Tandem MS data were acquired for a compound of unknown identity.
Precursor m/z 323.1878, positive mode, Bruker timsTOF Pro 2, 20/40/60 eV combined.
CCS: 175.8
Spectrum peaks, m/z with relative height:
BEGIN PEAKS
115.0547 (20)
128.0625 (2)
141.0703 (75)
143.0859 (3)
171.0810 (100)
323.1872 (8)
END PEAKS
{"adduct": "[M+H]+", "formula": "C19H22N4O", "smiles": "COc1ccc2ccccc2c1CN1CCCC(c2nnc[nH]2)C1"}
